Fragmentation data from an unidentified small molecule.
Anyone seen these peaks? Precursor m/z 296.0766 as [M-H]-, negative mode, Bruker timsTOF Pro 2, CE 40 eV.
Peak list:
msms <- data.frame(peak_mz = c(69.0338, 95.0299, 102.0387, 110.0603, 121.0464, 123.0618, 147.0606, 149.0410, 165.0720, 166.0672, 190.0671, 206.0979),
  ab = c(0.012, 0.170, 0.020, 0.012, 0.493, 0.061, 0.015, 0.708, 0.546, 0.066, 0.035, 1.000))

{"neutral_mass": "297.0835", "fragments": "206.0979 C12H13FNO-, 190.0671 C11H9FNO-, 166.0672 C9H9FNO-, 149.0410 C9H6FO-, 123.0618 C8H8F-, 121.0464 C8H6F-, 95.0299 C6H4F-", "formula": "C14H16FNO3S", "rdbe": "7", "groups": "carboxylic acid, amide, thioether, benzene ring, aryl fluoride", "smiles": "O=C(CCc1ccc(F)cc1)NC1(C(=O)O)CCSC1"}
